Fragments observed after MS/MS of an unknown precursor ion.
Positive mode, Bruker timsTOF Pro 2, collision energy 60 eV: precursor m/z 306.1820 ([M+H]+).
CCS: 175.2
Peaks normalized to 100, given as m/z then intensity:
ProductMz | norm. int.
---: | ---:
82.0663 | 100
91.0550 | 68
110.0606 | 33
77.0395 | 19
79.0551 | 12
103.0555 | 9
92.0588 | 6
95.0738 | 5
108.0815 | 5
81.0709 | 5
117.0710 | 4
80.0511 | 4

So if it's [M+H]+, the molecule itself is 306.1820 - 1.0073 = 305.1747 Da.
Got 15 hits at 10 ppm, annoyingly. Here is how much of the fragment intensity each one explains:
C16H23N3O3 +2.6 ppm, 99%
C10H24N7O2P +5.9 ppm, 94%
C9H20FN9O2 +7.6 ppm, 95%
The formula C16H23N3O3 best accounts for the observed fragments, at +2.6 ppm and RDBE 7.
Interpreting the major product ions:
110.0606 C6H8NO+, loss of C10H16N2O2
108.0815 C7H10N+, loss of C9H14N2O3
103.0555 C8H7+, loss of C8H17N3O3
95.0738 C6H9N+, loss of C10H15N2O3
91.0550 C7H7+, loss of C9H17N3O3
82.0663 C5H8N+, loss of C11H16N2O3
81.0709 C6H9+, loss of C10H15N3O3
79.0551 C6H7+, loss of C10H17N3O3
77.0395 C6H5+, loss of C10H19N3O3
Possible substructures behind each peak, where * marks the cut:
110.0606 *Cc1coc(CC)n1
The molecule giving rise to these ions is CCc1nc(CNC(=O)NCC23CC2COC32CCC2)co1 (C16H23N3O3).
